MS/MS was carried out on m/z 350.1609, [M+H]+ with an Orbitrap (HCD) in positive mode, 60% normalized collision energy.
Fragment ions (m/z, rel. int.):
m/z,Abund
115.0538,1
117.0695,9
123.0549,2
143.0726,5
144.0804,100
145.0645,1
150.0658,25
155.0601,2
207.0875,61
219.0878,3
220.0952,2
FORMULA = C19H19N5O2
GROUPS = aniline nitrogen, benzene ring, pyridine, indole, pyrimidine
SMILES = Cn1c(=O)c2c(NCCc3c[nH]c4ccccc34)ccnc2n(C)c1=O
